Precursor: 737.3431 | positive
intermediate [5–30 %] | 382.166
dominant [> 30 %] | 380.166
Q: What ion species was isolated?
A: [2M+Na]+
Q: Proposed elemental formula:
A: C21H27NO2S
Q: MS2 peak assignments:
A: 380.166 C21H27NNaO2S+
Q: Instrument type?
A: Bruker timsTOF Pro 2
Q: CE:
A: 60 eV
Q: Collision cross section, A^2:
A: 273.4
